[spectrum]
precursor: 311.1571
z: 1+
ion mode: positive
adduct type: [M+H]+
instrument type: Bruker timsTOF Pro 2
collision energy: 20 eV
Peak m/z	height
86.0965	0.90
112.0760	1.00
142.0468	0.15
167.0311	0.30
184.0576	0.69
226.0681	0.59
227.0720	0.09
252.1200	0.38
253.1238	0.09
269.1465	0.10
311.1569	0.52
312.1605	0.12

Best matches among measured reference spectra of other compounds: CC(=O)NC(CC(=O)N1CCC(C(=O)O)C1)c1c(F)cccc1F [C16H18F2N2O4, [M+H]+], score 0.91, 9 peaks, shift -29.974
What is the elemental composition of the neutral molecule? C16H20F2N2O2
Resolved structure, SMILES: CC(=O)NC(CC(=O)N1CCCC1C)c1ccc(F)cc1F
